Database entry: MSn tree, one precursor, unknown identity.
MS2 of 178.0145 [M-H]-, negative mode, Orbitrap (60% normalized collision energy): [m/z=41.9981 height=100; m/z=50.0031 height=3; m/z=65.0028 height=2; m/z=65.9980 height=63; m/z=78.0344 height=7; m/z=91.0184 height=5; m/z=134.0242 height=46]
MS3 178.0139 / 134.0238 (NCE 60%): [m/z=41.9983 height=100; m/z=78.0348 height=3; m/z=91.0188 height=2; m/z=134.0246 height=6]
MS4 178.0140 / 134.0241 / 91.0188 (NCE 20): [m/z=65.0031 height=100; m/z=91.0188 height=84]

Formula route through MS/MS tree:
C8H4NO4-, minus CO2 gives C7H4NO2-, minus CHNO gives C6H3O-
1. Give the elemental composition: C8H5NO4
2. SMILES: O=C(O)c1ccc2[nH]c(=O)oc2c1
